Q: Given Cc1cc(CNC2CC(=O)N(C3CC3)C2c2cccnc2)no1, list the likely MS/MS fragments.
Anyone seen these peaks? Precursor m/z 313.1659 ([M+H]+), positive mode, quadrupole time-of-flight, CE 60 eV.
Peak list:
#M/Z  INTENSITY [%]
77.039  12
78.034  17
80.050  20
91.054  68
92.050  34
96.044  31
104.050  24
105.044  12
106.065  19
117.058  100
118.053  15
118.065  53
119.062  35
130.065  16
131.061  49
144.068  42
145.076  41
146.072  42
157.076  15
159.092  15
